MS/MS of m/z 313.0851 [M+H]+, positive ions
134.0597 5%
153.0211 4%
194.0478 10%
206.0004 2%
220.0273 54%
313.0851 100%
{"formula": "C16H13ClN4O", "fragments": "220.0273 C10H7ClN3O+, 194.0478 C9H9ClN3+", "smiles": "Cc1c(C(=O)Nc2ccccc2)cnn1-c1cccnc1Cl", "instrument": "Orbitrap ID-X", "collision_energy": "NCE 20%"}
